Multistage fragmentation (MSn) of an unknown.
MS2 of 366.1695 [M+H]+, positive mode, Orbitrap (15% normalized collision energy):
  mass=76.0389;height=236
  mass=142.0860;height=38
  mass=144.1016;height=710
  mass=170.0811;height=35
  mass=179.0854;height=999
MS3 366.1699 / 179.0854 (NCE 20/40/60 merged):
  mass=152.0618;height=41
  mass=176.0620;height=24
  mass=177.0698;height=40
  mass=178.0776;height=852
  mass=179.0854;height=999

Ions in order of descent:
C22H24NO4+, minus C8H13NO4 gives C14H11+
Question: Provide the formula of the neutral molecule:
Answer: C22H23NO4
Question: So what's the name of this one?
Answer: N-Fmoc-N-cyclopentylglycine
Question: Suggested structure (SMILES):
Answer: O=C(O)CN(C(=O)OCC1c2ccccc2-c2ccccc21)C1CCCC1
